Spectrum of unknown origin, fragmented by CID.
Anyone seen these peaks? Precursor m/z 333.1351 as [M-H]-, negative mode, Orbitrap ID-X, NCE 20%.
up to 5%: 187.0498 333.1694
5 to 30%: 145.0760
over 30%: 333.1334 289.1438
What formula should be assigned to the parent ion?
C19H17N4O2-
Candidate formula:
C19H18N4O2
What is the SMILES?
Cc1cc(C)cc(Nc2nccc(Nc3ccc(C(=O)O)cc3)n2)c1
